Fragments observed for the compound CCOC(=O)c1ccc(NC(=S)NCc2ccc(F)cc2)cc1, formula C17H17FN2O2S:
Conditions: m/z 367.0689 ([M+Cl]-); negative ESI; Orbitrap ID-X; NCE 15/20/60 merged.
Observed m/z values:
#1 pic 91.0421 / 4 C6H5N-
#2 pic 92.0499 / 2 C6H6N-
#3 pic 135.0318 / 22
#4 pic 136.0396 / 5
#5 pic 164.0714 / 62 C9H10NO2-
#6 pic 166.0130 / 11 C8H5FNS-
#7 pic 331.0917 / 100 C17H16FN2O2S-
